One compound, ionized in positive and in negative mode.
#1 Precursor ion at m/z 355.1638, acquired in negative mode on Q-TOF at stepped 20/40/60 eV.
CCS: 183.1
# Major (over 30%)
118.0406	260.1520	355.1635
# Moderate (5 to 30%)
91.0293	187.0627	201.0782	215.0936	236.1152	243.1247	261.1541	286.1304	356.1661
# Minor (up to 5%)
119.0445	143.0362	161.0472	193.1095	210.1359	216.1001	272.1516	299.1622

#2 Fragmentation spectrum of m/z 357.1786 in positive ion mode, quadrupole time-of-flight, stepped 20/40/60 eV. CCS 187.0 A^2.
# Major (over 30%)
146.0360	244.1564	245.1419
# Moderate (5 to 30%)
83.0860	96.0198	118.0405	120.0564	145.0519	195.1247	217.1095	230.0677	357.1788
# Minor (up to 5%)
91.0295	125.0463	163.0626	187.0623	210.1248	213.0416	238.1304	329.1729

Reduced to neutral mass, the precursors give 356.1711 from 355.1638 as [M-H]-; 356.1713 from 357.1786 as [M+H]+.
Empirical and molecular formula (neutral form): C16H20N8O2. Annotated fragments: from the [M-H]- precursor, 286.1304 C14H16N5O2-, 260.1520 C13H18N5O-, 243.1247 C13H15N4O-, 215.0936 C11H11N4O-, 118.0406 C6H4N3-. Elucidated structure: CC(C)C(CCNC(=O)c1c[nH]nn1)NC(=O)c1cnc2cccnn12.
